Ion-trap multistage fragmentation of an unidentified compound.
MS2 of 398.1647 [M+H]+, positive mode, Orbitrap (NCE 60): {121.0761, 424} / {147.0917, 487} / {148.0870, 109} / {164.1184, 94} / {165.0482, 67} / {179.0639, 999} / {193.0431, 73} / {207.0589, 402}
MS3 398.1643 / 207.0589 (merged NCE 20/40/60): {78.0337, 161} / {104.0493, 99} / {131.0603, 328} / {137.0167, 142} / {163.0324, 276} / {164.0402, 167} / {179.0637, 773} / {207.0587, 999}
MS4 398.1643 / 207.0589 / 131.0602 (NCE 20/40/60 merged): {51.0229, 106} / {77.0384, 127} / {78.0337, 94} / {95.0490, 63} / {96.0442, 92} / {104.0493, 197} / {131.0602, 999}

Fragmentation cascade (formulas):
C20H24N5O2S+, minus C10H13N3O gives C10H11N2OS+, minus C2H4OS gives C8H7N2+
- Write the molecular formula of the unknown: C20H23N5O2S
- Name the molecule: 1-{4-OXO-4-[4-(PYRIDIN-2-YL)PIPERAZIN-1-YL]BUTYL}-1H,2H,3H-PYRIDO[2,3-B][1,4]THIAZIN-2-ONE
- What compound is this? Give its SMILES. O=C(CCCN1C(=O)CSc2ncccc21)N1CCN(c2ccccn2)CC1
